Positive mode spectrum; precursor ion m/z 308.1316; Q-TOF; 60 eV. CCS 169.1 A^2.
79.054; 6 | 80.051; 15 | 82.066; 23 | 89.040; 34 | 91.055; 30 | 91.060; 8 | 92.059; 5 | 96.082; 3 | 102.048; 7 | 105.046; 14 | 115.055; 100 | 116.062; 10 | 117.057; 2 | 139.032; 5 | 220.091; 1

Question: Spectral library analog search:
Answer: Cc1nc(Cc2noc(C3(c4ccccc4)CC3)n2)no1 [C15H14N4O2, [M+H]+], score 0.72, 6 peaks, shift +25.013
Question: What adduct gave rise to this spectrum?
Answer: [M+H]+
Question: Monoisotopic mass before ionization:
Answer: 307.1242
Question: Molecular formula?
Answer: C16H21NO3S
Question: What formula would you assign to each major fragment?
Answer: 116.062 C9H8+; 115.055 C9H7+; 102.048 C8H6+; 91.055 C7H7+; 89.040 C7H5+; 82.066 C5H8N+; 80.051 C5H6N+; 79.054 C6H7+
Question: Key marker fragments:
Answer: 91.055 = benzyl/tropylium
Question: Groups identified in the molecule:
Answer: sulfonamide; benzene ring
Question: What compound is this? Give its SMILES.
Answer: O=S(=O)(c1ccc(C2CC2)cc1)N1CCOCC2(CC2)C1
